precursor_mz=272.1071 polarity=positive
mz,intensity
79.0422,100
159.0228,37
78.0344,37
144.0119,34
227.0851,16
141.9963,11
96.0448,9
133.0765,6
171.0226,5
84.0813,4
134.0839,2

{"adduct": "[M+H]+", "candidate_formulas": "C11H15ClFN5 (-0.7 ppm), C11H14F5NO (+1.0 ppm), C11H17N3O3S (+2.8 ppm); 27 CHNOPSFCl formulas within 10 ppm", "formula": "C11H17N3O3S", "fragments": "227.0851 C10H15N2O2S+; 171.0226 C6H7N2O2S+; 159.0228 C5H7N2O2S+; 144.0119 C5H6NO2S+; 141.9963 C5H4NO2S+; 96.0448 C5H6NO+; 79.0422 C5H5N+; 78.0344 C5H4N+", "groups": "amide; sulfonamide; pyridine", "smiles": "CCC(C)C(NS(=O)(=O)c1cccnc1)C(N)=O", "name": "3-methyl-2-(pyridine-3-sulfonamido)pentanamide", "instrument": "Bruker timsTOF Pro 2", "collision_energy": "40 eV", "ccs": "163.0"}
